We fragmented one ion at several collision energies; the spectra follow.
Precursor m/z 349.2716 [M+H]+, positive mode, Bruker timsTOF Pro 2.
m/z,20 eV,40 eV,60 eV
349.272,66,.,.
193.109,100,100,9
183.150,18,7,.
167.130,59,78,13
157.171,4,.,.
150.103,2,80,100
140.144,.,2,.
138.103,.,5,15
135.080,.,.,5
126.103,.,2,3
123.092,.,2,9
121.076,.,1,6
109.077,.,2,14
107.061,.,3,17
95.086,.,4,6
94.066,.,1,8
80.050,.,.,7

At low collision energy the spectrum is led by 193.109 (C9H13N4O+); at high energy, 150.103 (C8H12N3+) takes over.
FRAGMENTS: 193.109 C9H13N4O+; 183.150 C10H19N2O+; 167.130 C8H15N4+; 150.103 C8H12N3+; 138.103 C7H12N3+; 109.077 C6H9N2+; 107.061 C6H7N2+
FORMULA: C18H32N6O
SMILES: Cc1cc(CNC(=O)NC2CCC(CN(C)C)CC2)nc(N(C)C)n1
NAME: 1-{[2-(dimethylamino)-6-methylpyrimidin-4-yl]methyl}-3-{4-[(dimethylamino)methyl]cyclohexyl}urea
